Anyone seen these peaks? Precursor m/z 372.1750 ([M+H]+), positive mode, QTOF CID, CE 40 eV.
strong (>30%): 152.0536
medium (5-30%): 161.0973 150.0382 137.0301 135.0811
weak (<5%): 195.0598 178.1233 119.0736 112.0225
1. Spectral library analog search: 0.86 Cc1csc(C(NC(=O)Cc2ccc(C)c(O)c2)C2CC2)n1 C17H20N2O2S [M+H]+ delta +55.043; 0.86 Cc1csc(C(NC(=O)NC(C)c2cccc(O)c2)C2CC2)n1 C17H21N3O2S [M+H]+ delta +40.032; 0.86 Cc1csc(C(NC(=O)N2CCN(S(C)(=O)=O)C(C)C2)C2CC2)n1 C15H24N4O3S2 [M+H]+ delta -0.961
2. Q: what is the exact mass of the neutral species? 371.1667
3. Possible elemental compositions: C11H26ClN7O5 (-1.8 ppm), C20H25N3O2S (+2.6 ppm), C12H29N5O4S2 (+4.4 ppm); 69 CHNOPSFCl formulas within 10 ppm
4. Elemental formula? C20H25N3O2S
5. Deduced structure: c1cc(OC)cc2c1CN(C(=O)NC(c1nc(C)cs1)C1CC1)CCC2
